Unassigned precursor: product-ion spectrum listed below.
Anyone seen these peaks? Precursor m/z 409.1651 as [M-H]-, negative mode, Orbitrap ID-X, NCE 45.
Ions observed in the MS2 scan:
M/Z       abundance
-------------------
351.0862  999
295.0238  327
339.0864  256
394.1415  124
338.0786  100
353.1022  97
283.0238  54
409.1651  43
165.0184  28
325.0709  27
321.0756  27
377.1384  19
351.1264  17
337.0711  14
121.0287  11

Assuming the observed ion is [M-H]-, M is 409.1651 + 1.0073 = 410.1724 Da.
Within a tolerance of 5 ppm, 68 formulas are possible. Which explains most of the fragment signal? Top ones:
C20H30F4S2 -0.3 ppm, 95%
C22H28F2O3S -0.8 ppm, 99%
C12H27ClN10O2S -1.0 ppm, 99%
C16H27F5O6 -1.0 ppm, 97%
C24H26O6 -1.4 ppm, 97%
Tied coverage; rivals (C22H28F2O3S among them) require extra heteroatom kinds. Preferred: C24H26O6, -1.4 ppm, RDBE 12.
Sub-formulas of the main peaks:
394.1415 C23H22O6-, loss of a methyl radical (CH3)
353.1022 C20H17O6-, loss of butene (C4H8)
351.0862 C20H15O6-, loss of C4H10
339.0864 C19H15O6-, loss of C5H10
338.0786 C19H14O6-, loss of C5H11
Structural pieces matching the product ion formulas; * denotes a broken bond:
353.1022 *Cc1c(OC)c(O)cc2oc3cc(O)c4c(c3c(=O)c12)OC(C)(C)CC4
351.0862 *Cc1c(O)cc2oc3cc(O)c(OC)c(CC=C(C)C)c3c(=O)c2c1O*
339.0864 *c1c(OC)c(O)cc2oc3cc(O)c4c(c3c(=O)c12)OC(C)(C)CC4
NP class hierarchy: Shikimates and Phenylpropanoids > Xanthones
Most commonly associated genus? Garcinia
Confirmed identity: 1-Isomangostin, C24H26O6, COc1c(O)cc2oc3cc(O)c4c(c3c(=O)c2c1CC=C(C)C)OC(C)(C)CC4
